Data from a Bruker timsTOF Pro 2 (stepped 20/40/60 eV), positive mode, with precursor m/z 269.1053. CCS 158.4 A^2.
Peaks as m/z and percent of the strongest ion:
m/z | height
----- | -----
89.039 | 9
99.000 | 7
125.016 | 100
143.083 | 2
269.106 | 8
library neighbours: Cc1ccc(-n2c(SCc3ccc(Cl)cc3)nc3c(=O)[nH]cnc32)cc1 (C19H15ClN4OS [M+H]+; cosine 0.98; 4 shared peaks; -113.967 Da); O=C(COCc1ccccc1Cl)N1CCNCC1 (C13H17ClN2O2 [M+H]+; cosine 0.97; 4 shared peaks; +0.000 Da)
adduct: [M+H]+
formula: C13H17ClN2O2
fragments: 125.016 C7H6Cl+, 89.039 C7H5+
groups: amide, primary amine, benzene ring, pyrrolidine, aryl chloride
smiles: C(OCc1ccccc1Cl)C(=O)N1CCC(N)C1
name: 1-[(3R)-3-aminopyrrolidin-1-yl]-2-[(2-chlorophenyl)methoxy]ethan-1-one
